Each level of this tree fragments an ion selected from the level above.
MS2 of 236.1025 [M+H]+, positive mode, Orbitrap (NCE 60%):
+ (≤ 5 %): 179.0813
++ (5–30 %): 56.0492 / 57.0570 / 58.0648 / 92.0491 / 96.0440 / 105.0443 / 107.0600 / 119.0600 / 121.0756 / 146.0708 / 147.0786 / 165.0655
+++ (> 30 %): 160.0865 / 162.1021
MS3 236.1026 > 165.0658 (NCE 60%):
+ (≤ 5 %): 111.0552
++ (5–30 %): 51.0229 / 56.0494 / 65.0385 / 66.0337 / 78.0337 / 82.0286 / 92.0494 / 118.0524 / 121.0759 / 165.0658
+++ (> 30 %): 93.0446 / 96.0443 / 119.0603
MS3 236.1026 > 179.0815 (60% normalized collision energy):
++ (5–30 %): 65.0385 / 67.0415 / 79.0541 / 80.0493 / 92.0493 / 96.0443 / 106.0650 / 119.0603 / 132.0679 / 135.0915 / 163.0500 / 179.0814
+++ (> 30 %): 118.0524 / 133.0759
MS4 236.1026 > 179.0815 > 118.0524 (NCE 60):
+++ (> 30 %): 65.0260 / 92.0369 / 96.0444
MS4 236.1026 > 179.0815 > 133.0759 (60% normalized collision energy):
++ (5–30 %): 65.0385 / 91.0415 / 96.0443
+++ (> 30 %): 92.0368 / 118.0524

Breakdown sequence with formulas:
C11H14N3O3+ -(C3H5NO)-> C8H9N2O2+
C11H14N3O3+ -(C2H3NO)-> C9H11N2O2+ -(C2H5O2)-> C7H6N2+
C11H14N3O3+ -(C2H3NO)-> C9H11N2O2+ -(CH2O2)-> C8H9N2+
1. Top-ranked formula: C11H13N3O3
2. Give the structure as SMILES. N1(c2cccc(C(=O)O)n2)CCN(C)C(=O)C1
3. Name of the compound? 6-(4-methyl-3-oxopiperazin-1-yl)pyridine-2-carboxylic acid
